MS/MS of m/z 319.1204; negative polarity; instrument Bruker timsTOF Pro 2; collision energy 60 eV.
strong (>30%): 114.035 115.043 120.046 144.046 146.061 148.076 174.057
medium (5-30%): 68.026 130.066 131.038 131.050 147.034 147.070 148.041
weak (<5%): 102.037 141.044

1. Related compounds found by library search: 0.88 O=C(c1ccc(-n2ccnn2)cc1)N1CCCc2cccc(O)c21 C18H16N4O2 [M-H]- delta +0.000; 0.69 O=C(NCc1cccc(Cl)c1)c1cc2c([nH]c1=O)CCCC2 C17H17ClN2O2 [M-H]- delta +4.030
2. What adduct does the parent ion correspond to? [M-H]-
3. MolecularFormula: C18H16N4O2
4. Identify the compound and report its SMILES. O=C(c1cccc(-n2ccnn2)c1)N1CCCc2cccc(O)c21
